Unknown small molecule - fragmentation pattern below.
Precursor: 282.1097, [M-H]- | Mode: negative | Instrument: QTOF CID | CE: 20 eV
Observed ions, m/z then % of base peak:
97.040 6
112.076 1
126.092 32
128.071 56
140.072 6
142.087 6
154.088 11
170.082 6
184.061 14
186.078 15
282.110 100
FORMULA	C12H17N3O5
SMILES	Cc1noc(COCC(=O)N2CCCC(C(=O)O)C2)n1
